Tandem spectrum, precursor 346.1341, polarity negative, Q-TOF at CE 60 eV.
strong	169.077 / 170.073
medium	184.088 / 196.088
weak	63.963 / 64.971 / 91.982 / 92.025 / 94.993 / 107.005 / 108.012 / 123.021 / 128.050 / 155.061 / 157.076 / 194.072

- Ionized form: [M-H]-
- Precursor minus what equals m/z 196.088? C4H10N2O2S
- Assigned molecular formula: C16H21N5O2S
- Enter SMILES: CCNS(=O)(=O)N1CCN(c2ccnc(-c3ccccc3)n2)CC1
